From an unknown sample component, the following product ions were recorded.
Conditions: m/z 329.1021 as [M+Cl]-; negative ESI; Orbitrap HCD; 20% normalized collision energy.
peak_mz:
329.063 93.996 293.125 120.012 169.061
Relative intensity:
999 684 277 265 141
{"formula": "C13H18N4O4", "groups": "amide; methoxy; urea; pyridine; morpholine", "smiles": "COc1ccc(NC(=O)NCC(=O)N2CCOCC2)cn1"}
